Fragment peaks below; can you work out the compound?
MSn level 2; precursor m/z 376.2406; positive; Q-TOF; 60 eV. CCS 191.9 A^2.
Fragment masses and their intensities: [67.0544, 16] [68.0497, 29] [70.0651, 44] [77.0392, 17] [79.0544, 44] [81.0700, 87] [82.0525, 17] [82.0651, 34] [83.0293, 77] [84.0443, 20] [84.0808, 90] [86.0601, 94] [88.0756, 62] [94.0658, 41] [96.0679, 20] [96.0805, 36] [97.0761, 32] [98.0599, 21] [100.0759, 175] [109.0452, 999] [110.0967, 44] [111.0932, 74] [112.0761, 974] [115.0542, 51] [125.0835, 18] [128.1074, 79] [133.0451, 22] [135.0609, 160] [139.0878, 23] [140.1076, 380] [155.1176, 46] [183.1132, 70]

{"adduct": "[M+H]+", "formula": "C21H30FN3O2", "smiles": "O=C(NCC1(N2CCOCC2)CC1)NC(c1cccc(F)c1)C1CCCC1"}
